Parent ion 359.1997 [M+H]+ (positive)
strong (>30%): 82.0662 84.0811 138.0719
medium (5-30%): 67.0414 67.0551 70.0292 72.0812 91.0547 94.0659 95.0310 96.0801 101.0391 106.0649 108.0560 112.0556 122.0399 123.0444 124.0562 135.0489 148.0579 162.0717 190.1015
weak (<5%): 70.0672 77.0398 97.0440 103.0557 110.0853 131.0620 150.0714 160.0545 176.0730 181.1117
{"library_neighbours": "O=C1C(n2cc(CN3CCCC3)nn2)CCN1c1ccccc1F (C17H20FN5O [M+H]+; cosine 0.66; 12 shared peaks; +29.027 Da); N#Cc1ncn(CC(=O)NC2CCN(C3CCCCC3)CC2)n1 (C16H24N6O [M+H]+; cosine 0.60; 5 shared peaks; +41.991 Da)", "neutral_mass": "358.1917", "candidate_formulas": "C15H24F2N6O2 (-1.3 ppm), C18H23FN6O (+1.9 ppm), C10H30N8O2S2 (-2.5 ppm), C20H29F3S (-5.0 ppm), C21H22N6 (+5.1 ppm); 52 CHNOPSFCl formulas within 10 ppm", "formula": "C18H23FN6O", "smiles": "O=C(c1cn(C2CCNCC2)nn1)N1CCN(c2ccc(F)cc2)CC1", "instrument": "Bruker timsTOF Pro 2", "collision_energy": "60 eV", "ccs": "192.9"}
